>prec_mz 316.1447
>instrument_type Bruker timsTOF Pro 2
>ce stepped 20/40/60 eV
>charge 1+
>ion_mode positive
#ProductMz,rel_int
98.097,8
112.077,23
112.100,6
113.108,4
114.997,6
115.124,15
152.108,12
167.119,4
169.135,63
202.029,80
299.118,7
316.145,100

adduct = [M+H]+
fragments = 202.029 C6H8N3O3S+, 169.135 C9H17N2O+, 112.077 C6H10NO+
formula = C12H21N5O3S
smiles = CC1CN(C(=O)CCn2cc(S(N)(=O)=O)cn2)CC(C)N1
name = 1-[3-(3,5-dimethylpiperazin-1-yl)-3-oxopropyl]-1H-pyrazole-4-sulfonamide
